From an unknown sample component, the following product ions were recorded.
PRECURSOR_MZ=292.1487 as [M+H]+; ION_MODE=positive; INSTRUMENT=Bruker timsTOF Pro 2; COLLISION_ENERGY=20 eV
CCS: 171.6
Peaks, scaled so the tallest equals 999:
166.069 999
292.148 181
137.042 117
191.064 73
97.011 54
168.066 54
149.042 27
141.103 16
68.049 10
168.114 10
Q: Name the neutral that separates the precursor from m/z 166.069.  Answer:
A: C6H10N2O
Q: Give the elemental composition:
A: C15H21N3OS
Q: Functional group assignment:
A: tertiary amine; pyrrolidine; thiophene
Q: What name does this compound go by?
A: 5-tert-butyl-3-{[2-(thiophen-3-yl)pyrrolidin-1-yl]methyl}-1,2,4-oxadiazole
Q: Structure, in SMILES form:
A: C1CCC(c2ccsc2)N1Cc1noc(C(C)(C)C)n1
